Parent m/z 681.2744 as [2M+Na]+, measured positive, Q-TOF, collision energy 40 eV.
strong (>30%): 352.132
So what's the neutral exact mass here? 329.1427
Top-ranked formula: C19H20FNO3
What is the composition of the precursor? C38H40F2N2NaO6+
Formula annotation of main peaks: 352.132 C19H20FNNaO3+
